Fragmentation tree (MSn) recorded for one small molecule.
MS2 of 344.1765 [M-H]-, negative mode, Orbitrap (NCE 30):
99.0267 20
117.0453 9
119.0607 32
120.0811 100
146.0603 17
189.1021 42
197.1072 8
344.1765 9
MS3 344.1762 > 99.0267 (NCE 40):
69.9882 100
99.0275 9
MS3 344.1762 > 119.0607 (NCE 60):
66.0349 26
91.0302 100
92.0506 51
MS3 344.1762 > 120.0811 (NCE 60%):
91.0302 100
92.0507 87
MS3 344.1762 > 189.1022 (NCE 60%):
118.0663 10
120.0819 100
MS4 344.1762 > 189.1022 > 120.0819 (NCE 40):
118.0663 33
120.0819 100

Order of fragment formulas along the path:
C22H22N3O- -(C15H15NO)-> C7H7N2-
C22H22N3O- -(C14H12N2O)-> C8H10N-
C22H22N3O- -(C11H9N)-> C11H13N2O- -(C3H3NO)-> C8H10N-
{"formula": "C22H23N3O", "smiles": "Cc1ccc(NC(=O)N2CCn3cccc3C2c2ccccc2)cc1C"}
